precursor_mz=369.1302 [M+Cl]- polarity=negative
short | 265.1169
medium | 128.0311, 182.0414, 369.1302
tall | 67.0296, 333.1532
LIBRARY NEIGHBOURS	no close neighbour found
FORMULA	C17H20F2N4O
NEUTRAL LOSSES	ClH (hydrogen chloride) to 333.1532
SMILES	c1cnn(C2CCCN(C(C)C(=O)Nc3ccc(F)c(F)c3)C2)c1
INSTRUMENT	Orbitrap ID-X
COLLISION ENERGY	merged NCE 15/20/60
